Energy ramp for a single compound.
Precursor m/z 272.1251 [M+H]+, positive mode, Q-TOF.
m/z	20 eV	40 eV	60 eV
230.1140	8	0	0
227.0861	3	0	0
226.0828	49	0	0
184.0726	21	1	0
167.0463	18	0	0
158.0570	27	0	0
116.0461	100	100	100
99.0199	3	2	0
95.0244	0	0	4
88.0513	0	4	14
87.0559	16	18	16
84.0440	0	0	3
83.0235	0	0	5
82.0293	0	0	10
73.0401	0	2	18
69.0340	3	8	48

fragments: 226.0828 C9H12N3O4+; 184.0726 C7H10N3O3+; 167.0463 C7H7N2O3+; 158.0570 C5H8N3O3+; 116.0461 C3H6N3O2+; 87.0559 C3H7N2O+; 82.0293 C4H4NO+; 73.0401 C2H5N2O+
formula: C11H17N3O5
smiles: o1c(C)nn(CC(=O)NC2COCC2OCC)c1=O
name: rac-N-[(3R,4S)-4-ethoxyoxolan-3-yl]-2-(5-methyl-2-oxo-2,3-dihydro-1,3,4-oxadiazol-3-yl)acetamide
